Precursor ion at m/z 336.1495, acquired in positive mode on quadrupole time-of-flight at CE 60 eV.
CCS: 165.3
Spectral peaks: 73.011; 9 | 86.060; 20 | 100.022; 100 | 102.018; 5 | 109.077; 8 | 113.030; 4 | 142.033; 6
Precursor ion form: [M+H]+
Molecular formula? C15H21N5O2S
Structure, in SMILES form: Cc1csc(C2COCCN2C(=O)NCCc2ccnn2C)n1
Library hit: 3-(4-methyl-1,3-thiazol-2-yl)-N-[2-(1-methyl-1H-pyrazol-5-yl)ethyl]morpholine-4-carboxamide
